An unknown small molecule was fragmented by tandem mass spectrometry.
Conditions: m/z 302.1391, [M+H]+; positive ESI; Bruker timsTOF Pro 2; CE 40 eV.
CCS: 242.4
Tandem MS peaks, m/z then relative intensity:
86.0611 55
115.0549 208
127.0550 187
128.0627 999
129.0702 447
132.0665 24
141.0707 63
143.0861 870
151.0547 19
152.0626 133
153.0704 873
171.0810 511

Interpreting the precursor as [M+H]+ gives M = 302.1391 - 1.0073, i.e. 301.1318 Da.
Elemental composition C17H19NO4 (+1.4 ppm, RDBE 9), picked from 32 formulas within 10 ppm.
Assign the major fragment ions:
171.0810 C12H11O+, loss of C5H9NO3
153.0704 C12H9+, loss of C5H11NO4
143.0861 C11H11+, loss of C6H9NO4
129.0702 C10H9+, loss of C7H11NO4
128.0627 C10H8+, loss of C7H12NO4
Bond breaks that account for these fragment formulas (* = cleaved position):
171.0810 *C(=O)C1CC12CCc1ccccc12
143.0861 *C1CC12CCc1ccccc12
129.0702 *CC1(*)CCc2ccccc21
128.0627 *CC1(*)CCc2ccccc21
The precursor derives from 4-({2',3'-dihydrospiro[cyclopropane-1,1'-inden]-3-yl}carbonyl)morpholine-3-carboxylic acid (C17H19NO4), SMILES O=C(O)C1COCCN1C(=O)C1CC12CCc1ccccc12.
